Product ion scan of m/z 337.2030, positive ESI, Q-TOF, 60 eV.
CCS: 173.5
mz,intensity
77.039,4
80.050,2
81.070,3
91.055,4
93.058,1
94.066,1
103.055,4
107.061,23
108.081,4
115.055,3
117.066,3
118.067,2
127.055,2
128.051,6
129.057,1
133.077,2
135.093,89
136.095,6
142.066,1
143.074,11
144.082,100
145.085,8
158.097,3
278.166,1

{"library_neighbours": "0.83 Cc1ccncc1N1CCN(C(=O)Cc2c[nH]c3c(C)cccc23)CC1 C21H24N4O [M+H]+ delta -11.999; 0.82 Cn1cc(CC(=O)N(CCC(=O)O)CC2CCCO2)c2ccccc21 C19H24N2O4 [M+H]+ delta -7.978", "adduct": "[M+H]+", "formula": "C20H24N4O", "fragments": "144.082 C10H10N+, 143.074 C10H9N+, 135.093 C8H11N2+, 128.051 C9H6N+, 107.061 C6H7N2+", "smiles": "Cn1cc(CCC(=O)NCc2[nH]nc3c2CCCC3)c2ccccc21"}
